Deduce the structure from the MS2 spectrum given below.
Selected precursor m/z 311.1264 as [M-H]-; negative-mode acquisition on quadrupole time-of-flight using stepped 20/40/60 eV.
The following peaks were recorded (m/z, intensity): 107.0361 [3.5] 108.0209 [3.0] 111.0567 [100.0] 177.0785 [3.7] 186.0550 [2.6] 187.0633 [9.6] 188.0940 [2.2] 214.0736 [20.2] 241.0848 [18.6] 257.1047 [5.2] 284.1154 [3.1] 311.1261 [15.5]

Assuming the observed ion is [M-H]-, M is 311.1264 + 1.0073 = 312.1337 Da.
Against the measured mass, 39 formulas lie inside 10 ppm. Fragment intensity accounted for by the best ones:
C15H16N6O2 +0.6 ppm, 100%
C10H19F3N6S -2.3 ppm, 99%
C10H17ClN10 +3.4 ppm, 100%
C14H20N2O6 +4.9 ppm, 98%
C13H15F3N6 +8.5 ppm, 100%
Candidates C15H16N6O2 and C10H17ClN10 explain the spectrum equally; C15H16N6O2 is correct (+0.6 ppm, RDBE 11).
Fragment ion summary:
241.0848 C11H9N6O-, loss of C4H6O
214.0736 C10H8N5O-, loss of C5H7NO
187.0633 C9H7N4O-, loss of C6H8N2O
177.0785 C8H9N4O-, loss of C7H6N2O
111.0567 C5H7N2O-, loss of C10H8N4O
Proposed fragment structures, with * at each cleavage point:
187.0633 *n1cc(NC(=O)c2ccncc2)cn1
177.0785 *CCc1nc(Cn2cc(*)cn2)no1
111.0567 *c1noc(CCC)n1
Output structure CCCc1nc(Cn2cc(NC(=O)c3ccncc3)cn2)no1, formula C15H16N6O2.
Isomers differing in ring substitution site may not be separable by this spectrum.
